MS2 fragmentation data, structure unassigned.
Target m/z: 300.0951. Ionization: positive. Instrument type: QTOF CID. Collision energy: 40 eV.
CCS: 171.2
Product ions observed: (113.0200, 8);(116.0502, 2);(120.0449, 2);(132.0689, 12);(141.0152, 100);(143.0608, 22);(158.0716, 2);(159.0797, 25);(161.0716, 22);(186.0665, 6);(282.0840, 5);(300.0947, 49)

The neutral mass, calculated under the [M+H]+ assumption, is 300.0951 - 1.0073 = 299.0878 Da.
Taking C16H11F2N3O from the 39 candidates at 10 ppm (+2.7 ppm error, RDBE 12).
Here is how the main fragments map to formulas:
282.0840 C16H10F2N3+, loss of water (H2O)
186.0665 C10H8N3O+, loss of C6H4F2
143.0608 C9H7N2+, loss of C7H5F2NO
141.0152 C7H3F2O+, loss of C9H9N3
113.0200 C6H3F2+, loss of C10H9N3O
Structure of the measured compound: 2,3-difluoro-N-[3-(1H-imidazol-2-yl)phenyl]benzamide, C16H11F2N3O, Fc1c(F)cccc1C(=O)Nc1cccc(-c2ncc[nH]2)c1.
